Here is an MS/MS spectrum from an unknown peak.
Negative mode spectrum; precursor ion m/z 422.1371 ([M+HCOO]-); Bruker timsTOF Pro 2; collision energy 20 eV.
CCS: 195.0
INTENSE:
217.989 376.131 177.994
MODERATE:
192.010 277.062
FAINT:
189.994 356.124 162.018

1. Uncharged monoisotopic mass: 377.1385
2. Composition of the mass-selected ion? C17H23F3N3O4S-
3. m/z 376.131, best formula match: C16H21F3N3O2S-
4. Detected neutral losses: CH2O2 (formic acid from the adduct) to 376.131
5. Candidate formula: C16H22F3N3O2S
6. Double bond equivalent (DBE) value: 6
7. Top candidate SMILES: CCN(CC(=O)NC(C)(C)C)C(=O)CSc1ccc(C(F)(F)F)cn1
